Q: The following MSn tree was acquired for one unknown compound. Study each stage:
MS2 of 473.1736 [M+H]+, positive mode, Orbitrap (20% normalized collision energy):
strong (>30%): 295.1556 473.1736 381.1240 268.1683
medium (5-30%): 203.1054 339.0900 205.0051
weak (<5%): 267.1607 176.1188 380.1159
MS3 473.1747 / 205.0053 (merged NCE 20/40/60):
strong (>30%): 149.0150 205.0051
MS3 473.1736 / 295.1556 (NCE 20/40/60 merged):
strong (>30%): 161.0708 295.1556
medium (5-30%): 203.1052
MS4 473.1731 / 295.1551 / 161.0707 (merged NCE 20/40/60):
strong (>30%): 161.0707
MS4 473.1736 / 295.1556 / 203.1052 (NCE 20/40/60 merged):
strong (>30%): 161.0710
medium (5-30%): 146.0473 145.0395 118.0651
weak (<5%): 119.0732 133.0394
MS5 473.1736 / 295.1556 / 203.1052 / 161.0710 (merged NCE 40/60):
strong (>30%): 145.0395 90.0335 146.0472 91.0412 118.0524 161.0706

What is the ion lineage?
C27H26ClN4O2+, minus C16H20N4 gives C11H6ClO2+
C27H26ClN4O2+, minus C10H7ClO gives C17H19N4O+, minus C6H6N gives C11H13N3O+, minus C2H4N gives C9H9N2O+
{"formula": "C27H25ClN4O2", "class": "Benzenoids > Benzene and substituted derivatives > Anilides", "name": "MK2-IN-1", "smiles": "c1cc(N(Cc2ccccn2)C(=O)c2ccc(-c3ccc(Cl)cc3)o2)ccc1N1CCNCC1"}
